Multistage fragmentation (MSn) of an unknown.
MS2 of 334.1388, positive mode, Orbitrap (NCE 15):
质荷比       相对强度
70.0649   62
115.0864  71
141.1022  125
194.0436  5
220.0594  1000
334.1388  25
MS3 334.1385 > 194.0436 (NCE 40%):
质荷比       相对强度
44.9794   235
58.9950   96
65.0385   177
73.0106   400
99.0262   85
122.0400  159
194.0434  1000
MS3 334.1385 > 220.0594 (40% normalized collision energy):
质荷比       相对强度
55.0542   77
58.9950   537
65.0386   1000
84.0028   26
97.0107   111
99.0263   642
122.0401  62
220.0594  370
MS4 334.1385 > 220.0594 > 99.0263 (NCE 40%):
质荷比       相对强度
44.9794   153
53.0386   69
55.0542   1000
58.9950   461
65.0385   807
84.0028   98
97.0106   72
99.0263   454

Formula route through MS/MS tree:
C17H21FN3OS+ -(C7H12N2O)-> C10H9FNS+
C17H21FN3OS+ -(C5H10N2O)-> C12H11FNS+
Q: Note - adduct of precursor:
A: [M+H]+
Q: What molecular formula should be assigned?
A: C17H20FN3OS
Q: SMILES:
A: Cc1nc(-c2ccc(F)cc2)sc1C(C)NC(=O)C1CCCN1
